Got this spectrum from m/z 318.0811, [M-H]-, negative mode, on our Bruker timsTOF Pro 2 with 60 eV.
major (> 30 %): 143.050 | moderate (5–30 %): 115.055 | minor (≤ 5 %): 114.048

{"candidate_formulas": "C16H17NO4S (+1.7 ppm), C13H18FNO5S (-1.9 ppm), C8H17Cl2F2N7 (-2.1 ppm), C15H20Cl2FNO (-7.0 ppm); 58 CHNOPSFCl formulas within 10 ppm", "formula": "C16H17NO4S", "groups": "amide, sulfone, phenol, benzene ring", "smiles": "CN(C(=O)c1cc2ccccc2cc1O)C1CCS(=O)(=O)C1"}
